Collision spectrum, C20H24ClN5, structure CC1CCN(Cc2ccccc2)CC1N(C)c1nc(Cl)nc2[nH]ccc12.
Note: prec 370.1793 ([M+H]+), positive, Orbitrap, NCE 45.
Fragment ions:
HIGH, above 30% of base peak: 91.054 [C7H7+], 188.143 [C13H18N+]
MID, 5-30%: 370.179 [C20H25ClN5+], 243.148 [C13H17N5+]
LOW, below 5%: 120.081 [C8H10N+], 201.101 [C10H11N5+], 334.203 [C20H24N5+], 69.070 [C5H9+], 96.081 [C6H10N+]
